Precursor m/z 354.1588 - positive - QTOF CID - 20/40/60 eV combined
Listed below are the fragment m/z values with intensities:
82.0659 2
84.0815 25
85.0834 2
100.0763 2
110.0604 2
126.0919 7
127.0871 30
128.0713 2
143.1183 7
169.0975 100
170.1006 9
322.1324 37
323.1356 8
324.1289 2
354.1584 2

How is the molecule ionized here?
[M+H]+
Which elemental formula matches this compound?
C17H24ClN3O3
Best-matching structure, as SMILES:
C(=O)(NCC(OC)c1ccc(Cl)cc1)N1CCCC(NC(C)=O)C1
